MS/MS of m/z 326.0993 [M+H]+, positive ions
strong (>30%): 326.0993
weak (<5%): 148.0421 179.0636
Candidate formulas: C8H18F3N3O5S (+0.3 ppm), C14H19N3O2S2 (+0.5 ppm), C13H21ClFNO3S (+1.7 ppm); 32 CHNOPSFCl formulas within 5 ppm. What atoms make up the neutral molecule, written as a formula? C14H19N3O2S2. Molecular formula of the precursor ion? C14H20N3O2S2+. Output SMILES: Cc1nn(CCNS(=O)(=O)C2CC2)c(C)c1-c1cccs1. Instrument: Orbitrap ID-X. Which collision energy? 15% (normalized).
